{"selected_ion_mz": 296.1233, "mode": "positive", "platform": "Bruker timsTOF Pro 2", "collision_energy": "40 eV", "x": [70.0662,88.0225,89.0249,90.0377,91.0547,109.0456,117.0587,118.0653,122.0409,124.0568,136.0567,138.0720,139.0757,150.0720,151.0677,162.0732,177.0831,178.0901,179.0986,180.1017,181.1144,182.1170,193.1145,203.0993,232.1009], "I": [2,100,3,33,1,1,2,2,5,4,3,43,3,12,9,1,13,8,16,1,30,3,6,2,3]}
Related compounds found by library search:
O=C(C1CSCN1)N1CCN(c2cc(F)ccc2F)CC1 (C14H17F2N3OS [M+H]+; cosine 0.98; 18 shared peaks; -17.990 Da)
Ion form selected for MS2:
[M+H]+
Formula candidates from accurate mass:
C8H18ClN7O3 (+0.2 ppm), C8H17F4N3O4 (+1.7 ppm), C14H18FN3OS (+1.9 ppm), C12H23FNO2PS (-3.7 ppm), C11H22FN3OS2 (-9.5 ppm); 30 CHNOPSFCl formulas within 10 ppm
Identify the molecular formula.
C14H18FN3OS
Annotated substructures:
amide, secondary amine, aniline nitrogen, thioether, benzene ring, piperazine, aryl fluoride
What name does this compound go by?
1-(2-fluorophenyl)-4-[(4S)-1,3-thiazolidine-4-carbonyl]piperazine
Proposed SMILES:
O=C(C1CSCN1)N1CCN(c2ccccc2F)CC1
